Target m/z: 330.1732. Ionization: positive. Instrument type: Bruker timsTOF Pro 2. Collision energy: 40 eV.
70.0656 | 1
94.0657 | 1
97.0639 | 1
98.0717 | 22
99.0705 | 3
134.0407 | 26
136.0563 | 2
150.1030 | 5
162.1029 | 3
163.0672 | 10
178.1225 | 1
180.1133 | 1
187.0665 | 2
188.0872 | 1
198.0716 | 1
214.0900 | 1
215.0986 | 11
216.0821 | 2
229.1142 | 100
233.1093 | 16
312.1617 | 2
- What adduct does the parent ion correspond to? [M+H]+
- Monoisotopic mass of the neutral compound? 329.1652
- Which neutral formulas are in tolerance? C17H20FN5O (+2.2 ppm), C9H24FN7O3S (+4.2 ppm), C12H20F5N5 (+6.2 ppm), C14H24FN5OS (-8.0 ppm), C11H25ClFN5O3 (+8.9 ppm); 34 CHNOPSFCl formulas within 10 ppm
- So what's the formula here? C17H20FN5O
- Precursor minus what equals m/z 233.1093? C4H7N3
- Tentative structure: n1ncn(C)c1CC1(O)CCCN(Cc2cc(F)ccc2C#N)C1
